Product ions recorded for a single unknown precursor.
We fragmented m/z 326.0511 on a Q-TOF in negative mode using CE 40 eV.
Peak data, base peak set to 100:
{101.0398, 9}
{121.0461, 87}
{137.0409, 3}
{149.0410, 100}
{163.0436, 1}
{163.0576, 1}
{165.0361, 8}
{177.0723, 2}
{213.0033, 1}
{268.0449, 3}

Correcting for [M-H]-, the parent compound comes out at 326.0511 + 1.0073 = 327.0584 Da.
Formula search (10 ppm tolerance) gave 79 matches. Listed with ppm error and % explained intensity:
C10H10F5N5S +2.0 ppm, 100%
C9H9F4N5O4 -2.1 ppm, 100%
C14H14FNO5S +2.2 ppm, 100%
C11H12F3NO7 +5.5 ppm, 100%
Product-ion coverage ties C14H14FNO5S with C10H10F5N5S; formula assigned as C14H14FNO5S (+2.2 ppm, RDBE 8).
Top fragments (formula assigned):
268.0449 C12H11FNO3S-, loss of C2H2O2
149.0410 C9H6FO-, loss of C5H7NO4S
121.0461 C8H6F-, loss of C6H7NO5S
101.0398 C8H5-, loss of C6H8FNO5S
Give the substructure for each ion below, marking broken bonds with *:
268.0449 *N(CC=C)S(=O)(=O)c1oc2ccc(F)cc2c1C
149.0410 *c1oc2ccc(F)cc2c1C
Formula C14H14FNO5S - structure C=CCN(CC(=O)O)S(=O)(=O)c1oc2ccc(F)cc2c1C.
